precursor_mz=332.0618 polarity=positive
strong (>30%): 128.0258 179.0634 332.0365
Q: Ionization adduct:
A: [M+H]+
Q: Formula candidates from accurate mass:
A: C16H14ClN3OS (-0.3 ppm), C12H4F3N9 (+1.1 ppm), C13H15ClFN3O2S (-3.7 ppm), C11H9ClF3N7 (-4.5 ppm); 38 CHNOPSFCl formulas within 5 ppm
Q: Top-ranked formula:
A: C16H14ClN3OS
Q: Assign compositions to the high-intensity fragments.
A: 179.0634 C9H11N2S+; 128.0258 C6H7ClN+
Q: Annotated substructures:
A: nitrile; urea; benzene ring; thiophene; aryl chloride
Q: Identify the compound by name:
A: 1-(3-chlorophenyl)-3-(3-cyano-4,5,6,7-tetrahydro-1-benzothiophen-2-yl)urea
Q: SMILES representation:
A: c1(NC(=O)Nc2sc3c(c2C#N)CCCC3)cccc(Cl)c1
Q: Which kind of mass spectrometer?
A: Orbitrap ID-X
Q: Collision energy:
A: 20% (normalized)
